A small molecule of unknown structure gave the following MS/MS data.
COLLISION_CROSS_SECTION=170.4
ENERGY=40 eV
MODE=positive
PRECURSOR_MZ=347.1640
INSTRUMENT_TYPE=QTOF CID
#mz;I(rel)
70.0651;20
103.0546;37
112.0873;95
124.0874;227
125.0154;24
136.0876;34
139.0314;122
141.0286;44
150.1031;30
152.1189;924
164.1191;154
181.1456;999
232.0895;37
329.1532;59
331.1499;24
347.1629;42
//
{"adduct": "[M+H]+", "formula": "C18H23ClN4O", "smiles": "n1ncn(CC)c1C1CCCN(C(=O)CCc2cccc(Cl)c2)C1"}
